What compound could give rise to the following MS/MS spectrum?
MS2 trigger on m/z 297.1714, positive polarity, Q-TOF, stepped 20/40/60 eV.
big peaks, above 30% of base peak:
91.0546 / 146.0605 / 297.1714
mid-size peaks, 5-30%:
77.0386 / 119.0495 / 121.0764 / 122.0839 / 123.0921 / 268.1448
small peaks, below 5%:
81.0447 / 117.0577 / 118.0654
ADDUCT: [M+H]+
FORMULA: C17H20N4O
SMILES: COc1ccc(CNCC2CCCn3ccnc32)cc1C#N
